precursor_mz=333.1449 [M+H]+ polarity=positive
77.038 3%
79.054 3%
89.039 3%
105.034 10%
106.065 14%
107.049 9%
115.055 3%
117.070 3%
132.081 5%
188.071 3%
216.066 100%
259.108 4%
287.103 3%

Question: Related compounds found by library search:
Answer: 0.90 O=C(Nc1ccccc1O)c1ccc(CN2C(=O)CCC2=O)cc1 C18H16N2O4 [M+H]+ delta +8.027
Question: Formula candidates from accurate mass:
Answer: C17H20N2O5 (+1.2 ppm), C14H24ClF3O3 (+3.1 ppm), C20H25ClS (+3.2 ppm), C10H23ClF2N6S (+4.4 ppm), C11H18F2N8S (+9.9 ppm); 62 CHNOPSFCl formulas within 10 ppm
Question: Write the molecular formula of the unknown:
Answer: C17H20N2O5
Question: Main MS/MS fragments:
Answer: 259.108 C14H15N2O3+, 216.066 C12H10NO3+, 188.071 C11H10NO2+, 132.081 C9H10N+, 107.049 C7H7O+, 106.065 C7H8N+, 105.034 C7H5O+, 77.038 C6H5+
Question: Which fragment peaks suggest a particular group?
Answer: 105.034 = benzoyl, 77.038 = phenyl
Question: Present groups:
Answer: ester, amide, imide, benzene ring
Question: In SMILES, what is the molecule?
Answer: CCOC(=O)C(C)NC(=O)c1ccc(CN2C(=O)CCC2=O)cc1
Question: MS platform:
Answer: Bruker timsTOF Pro 2
Question: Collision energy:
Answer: 20/40/60 eV combined
Question: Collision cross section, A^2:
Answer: 185.7
